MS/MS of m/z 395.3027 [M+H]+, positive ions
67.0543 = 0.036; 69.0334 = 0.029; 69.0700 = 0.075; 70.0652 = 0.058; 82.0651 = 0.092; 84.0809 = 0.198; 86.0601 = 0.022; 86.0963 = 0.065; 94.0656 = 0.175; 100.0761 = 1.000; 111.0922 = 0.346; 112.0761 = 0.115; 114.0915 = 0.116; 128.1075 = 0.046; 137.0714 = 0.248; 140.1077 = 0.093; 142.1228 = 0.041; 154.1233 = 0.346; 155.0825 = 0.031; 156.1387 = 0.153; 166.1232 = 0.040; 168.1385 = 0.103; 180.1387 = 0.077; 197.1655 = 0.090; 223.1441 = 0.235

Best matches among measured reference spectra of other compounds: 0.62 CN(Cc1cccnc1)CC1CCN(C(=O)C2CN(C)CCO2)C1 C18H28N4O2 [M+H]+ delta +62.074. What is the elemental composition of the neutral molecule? C21H38N4O3. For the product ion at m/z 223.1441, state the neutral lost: C9H20N2O. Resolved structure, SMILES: C1CN(CC(NC(=O)C2CCCN(C(=O)NC3CCCC3)C2)C(C)C)CCO1. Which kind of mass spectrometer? Bruker timsTOF Pro 2. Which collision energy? 60 eV. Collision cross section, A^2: 197.7.
